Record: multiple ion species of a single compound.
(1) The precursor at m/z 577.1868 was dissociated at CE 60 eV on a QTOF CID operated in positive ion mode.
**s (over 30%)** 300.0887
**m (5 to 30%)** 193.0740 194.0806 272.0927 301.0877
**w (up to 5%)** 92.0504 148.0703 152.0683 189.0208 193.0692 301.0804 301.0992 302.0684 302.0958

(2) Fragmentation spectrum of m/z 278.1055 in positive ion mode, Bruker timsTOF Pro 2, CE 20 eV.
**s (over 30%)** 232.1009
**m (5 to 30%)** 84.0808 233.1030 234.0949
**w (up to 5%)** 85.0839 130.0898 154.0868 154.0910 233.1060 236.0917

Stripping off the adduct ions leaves 277.0988 from 577.1868 as [2M+Na]+, 277.0982 from 278.1055 as [M+H]+.
FORMULA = C11H19NO5S
FRAGMENTS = from the [M+H]+ precursor, 232.1009 C10H18NO3S+; 84.0808 C5H10N+
SMILES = CC(C)S(=O)(=O)CC(=O)N1CCCC1(C)C(=O)O
